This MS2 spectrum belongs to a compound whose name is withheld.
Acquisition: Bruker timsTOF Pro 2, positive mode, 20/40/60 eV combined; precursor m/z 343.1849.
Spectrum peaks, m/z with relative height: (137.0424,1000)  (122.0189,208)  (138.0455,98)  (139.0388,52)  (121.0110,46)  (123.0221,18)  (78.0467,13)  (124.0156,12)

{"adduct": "[M+H]+", "neutral_mass": "342.1766", "precursor_ion": "C20H27N2OS+", "fragments": "137.0424 C8H9S+, 122.0189 C7H6S+, 121.0110 C7H5S+", "formula": "C20H26N2OS", "rdbe": "9", "groups": "amide, tertiary amine, thioether, benzene ring", "smiles": "CSc1ccc(CN(C)C(C)C(=O)NCc2ccc(C)cc2)cc1"}
